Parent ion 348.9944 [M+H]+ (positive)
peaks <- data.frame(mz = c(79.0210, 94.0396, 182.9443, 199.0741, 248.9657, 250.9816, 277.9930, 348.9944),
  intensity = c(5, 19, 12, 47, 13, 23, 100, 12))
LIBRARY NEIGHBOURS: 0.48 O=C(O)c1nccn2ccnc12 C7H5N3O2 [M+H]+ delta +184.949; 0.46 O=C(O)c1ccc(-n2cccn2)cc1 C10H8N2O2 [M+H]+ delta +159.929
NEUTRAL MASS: 347.9858
FORMULA: C13H9BrN4O3
PRECURSOR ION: C13H10BrN4O3+
FRAGMENTS: 277.9930 C11H9BrN3O+; 250.9816 C10H8BrN2O+; 199.0741 C11H9N3O+
GROUPS: imide; urea; benzene ring; aryl bromide
NAME: Azumolene
SMILES: Brc1ccc(-c2cnc(C=NN3CC(=O)NC3=O)o2)cc1
INSTRUMENT: Orbitrap ID-X
COLLISION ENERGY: 30% (normalized)
